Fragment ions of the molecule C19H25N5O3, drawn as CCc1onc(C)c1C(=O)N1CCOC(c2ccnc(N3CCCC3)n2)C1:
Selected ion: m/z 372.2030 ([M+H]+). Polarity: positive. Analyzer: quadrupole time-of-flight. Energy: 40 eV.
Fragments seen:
M/Z	height	Ion
81.046	8	C4H5N2+
82.030	16	C4H4NO+
125.072	7	C6H9N2O+
137.072	14	C7H9N2O+
138.056	55	C7H8NO2+
150.067	20	C7H8N3O+
181.098	60	C9H13N2O2+
192.114	100	C10H14N3O+
